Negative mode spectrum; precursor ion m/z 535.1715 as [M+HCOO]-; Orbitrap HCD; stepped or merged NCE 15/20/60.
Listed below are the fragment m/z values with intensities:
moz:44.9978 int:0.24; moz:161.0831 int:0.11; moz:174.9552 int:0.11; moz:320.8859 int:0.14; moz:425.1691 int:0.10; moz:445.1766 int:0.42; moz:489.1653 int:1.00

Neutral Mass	490.1740
Precursor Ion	C24H23F4N6O4-
Fragments	489.1653 C23H21F4N6O2-; 445.1766 C22H21F4N6-; 161.0831 C8H9N4-; 44.9978 CHO2-
Neutral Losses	CH2O2 (formic acid from the adduct) to 489.1653
Formula	C23H22F4N6O2
Rdbe	14
Class	Bipyridines and oligopyridines
Groups	carbamate; pyridine; pyrimidine; trifluoromethyl
Smiles	Cc1cc(C(C)Nc2nccc(N3C(=O)OCC3C(C)F)n2)ncc1-c1ccnc(C(F)(F)F)c1
